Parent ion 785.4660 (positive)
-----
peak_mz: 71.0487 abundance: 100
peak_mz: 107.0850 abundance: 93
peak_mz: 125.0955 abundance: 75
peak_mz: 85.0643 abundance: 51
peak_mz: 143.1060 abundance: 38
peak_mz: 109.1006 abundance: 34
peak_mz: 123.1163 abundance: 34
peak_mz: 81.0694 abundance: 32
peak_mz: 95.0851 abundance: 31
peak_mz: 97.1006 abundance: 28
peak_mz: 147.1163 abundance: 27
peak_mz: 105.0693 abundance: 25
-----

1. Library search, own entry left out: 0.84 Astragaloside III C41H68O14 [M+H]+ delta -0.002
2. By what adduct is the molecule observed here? [M+H]+
3. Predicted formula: C41H68O14
4. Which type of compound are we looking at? Steroids and steroid derivatives / Steroidal glycosides
5. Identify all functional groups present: alcohol, glycoside, steroid-type tetracycle
6. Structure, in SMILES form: CC(C)(O)C1CCC(C)(C2C(O)CC3(C)C4CC(OC5OC(CO)C(O)C(O)C5O)C5C(C)(C)C(OC6OCC(O)C(O)C6O)CCC56CC46CCC23C)O1
7. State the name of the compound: Astragaloside IV
8. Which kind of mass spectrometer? Orbitrap ID-X
9. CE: 60% (normalized)
